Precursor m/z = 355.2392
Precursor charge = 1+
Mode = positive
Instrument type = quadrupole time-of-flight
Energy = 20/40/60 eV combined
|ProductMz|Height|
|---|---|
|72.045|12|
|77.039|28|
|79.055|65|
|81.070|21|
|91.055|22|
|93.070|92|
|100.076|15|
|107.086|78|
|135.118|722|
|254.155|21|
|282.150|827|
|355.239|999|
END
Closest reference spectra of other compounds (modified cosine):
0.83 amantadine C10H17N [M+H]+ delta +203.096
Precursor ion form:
[M+H]+
Write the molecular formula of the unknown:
C22H30N2O2
Functional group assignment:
amide, benzene ring
Please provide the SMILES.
CCN(CC)C(=O)c1cccc(NC(=O)C23CC4CC(CC(C4)C2)C3)c1
